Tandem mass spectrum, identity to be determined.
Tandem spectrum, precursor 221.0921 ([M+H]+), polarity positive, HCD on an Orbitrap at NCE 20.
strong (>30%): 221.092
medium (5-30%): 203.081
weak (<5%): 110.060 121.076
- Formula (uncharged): C11H12N2O3
- Please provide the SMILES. C(c1ccccn1)N1CC(C(=O)O)CC1=O
